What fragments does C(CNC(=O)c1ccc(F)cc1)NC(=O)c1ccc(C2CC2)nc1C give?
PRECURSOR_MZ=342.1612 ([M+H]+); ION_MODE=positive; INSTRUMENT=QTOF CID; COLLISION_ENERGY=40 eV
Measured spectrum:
[104.0500, 3] [C7H6N+] [105.0703, 7] [115.0552, 4] [117.0578, 35] [C8H7N+] [123.0251, 12] [C7H4FO+] [130.0660, 3] [131.0736, 6] [132.0816, 100] [160.0763, 93] [166.0670, 5] [C9H9FNO+] [177.1034, 9].
Ion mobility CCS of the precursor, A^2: 189.0
